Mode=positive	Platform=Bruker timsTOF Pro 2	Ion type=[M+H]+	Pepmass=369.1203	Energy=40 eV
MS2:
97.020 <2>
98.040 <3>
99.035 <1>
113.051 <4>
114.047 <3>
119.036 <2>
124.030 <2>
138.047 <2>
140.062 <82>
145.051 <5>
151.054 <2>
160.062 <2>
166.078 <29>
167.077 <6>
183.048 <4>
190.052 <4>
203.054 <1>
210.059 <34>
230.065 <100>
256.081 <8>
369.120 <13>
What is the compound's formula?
C14H12F4N8
Structure, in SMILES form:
Fc1cnc(N2CCN(c3nc(C(F)(F)F)nc4[nH]cnc34)CC2)nc1
